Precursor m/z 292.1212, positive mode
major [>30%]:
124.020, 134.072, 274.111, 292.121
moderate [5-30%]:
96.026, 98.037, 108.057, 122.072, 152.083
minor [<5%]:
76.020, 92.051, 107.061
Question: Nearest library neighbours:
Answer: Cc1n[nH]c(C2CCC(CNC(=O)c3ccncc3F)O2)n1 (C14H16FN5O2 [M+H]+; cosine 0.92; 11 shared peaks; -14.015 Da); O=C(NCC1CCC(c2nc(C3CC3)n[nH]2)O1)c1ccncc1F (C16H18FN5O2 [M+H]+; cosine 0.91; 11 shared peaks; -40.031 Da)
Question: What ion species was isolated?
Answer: [M+H]+
Question: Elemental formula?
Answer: C13H14FN5O2
Question: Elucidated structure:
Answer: O=C(NCC1CCC(c2ncn[nH]2)O1)c1ccncc1F
Question: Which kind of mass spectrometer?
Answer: Bruker timsTOF Pro 2
Question: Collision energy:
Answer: 20/40/60 eV combined
Question: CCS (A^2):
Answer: 166.2
